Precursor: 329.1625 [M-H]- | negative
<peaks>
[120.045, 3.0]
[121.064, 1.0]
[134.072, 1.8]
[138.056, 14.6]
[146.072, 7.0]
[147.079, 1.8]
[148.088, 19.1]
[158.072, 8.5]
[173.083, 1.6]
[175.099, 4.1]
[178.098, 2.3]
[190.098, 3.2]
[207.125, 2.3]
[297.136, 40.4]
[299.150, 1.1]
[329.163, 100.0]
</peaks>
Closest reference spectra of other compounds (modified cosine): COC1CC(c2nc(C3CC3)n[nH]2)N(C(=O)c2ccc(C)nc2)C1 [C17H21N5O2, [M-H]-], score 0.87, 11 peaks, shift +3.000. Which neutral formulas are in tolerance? C10H28ClN6O2P (-0.6 ppm), C17H22N4O3 (+1.8 ppm), C9H27ClN8OS (-5.8 ppm), C12H28F2N4S2 (-7.8 ppm); 40 CHNOPSFCl formulas within 10 ppm. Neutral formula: C17H22N4O3. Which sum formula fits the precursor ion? C17H21N4O3-. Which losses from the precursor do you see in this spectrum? CH4O (methanol) to 297.136. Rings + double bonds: 9. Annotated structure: CCc1occc1C(=O)N1CC(OC)CC1c1nc(C2CC2)n[nH]1. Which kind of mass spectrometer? Bruker timsTOF Pro 2. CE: 20/40/60 eV combined. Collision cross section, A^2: 183.3.
